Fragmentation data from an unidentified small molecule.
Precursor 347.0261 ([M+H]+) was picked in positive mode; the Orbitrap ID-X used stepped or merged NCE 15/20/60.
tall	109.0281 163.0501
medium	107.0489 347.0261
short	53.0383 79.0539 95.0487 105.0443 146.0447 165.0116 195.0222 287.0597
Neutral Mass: 346.0194
Precursor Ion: C14H11N4O3S2+
Fragments: 163.0501 C8H7N2O2+
Formula: C14H10N4O3S2
Rdbe: 12
Groups: thioether; furan; thiophene
Smiles: o1c(CSc2nnc(-c3cccs3)o2)nnc1-c1ccc(C)o1
